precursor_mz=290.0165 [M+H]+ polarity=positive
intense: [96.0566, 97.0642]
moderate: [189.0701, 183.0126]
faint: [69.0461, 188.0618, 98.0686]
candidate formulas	C18H5ClFN (-0.8 ppm), C10H9ClFN3O2S (+1.5 ppm), C8H14ClFNO3PS (-4.3 ppm), C11H4FN5O2S (+7.8 ppm); 51 CHNOPSFCl formulas within 10 ppm
formula	C10H9ClFN3O2S
precursor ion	C10H10ClFN3O2S+
rdbe	7
smiles	Cn1ccc(NS(=O)(=O)c2cccc(Cl)c2F)n1
instrument	Bruker timsTOF Pro 2
collision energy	40 eV
ccs	157.5
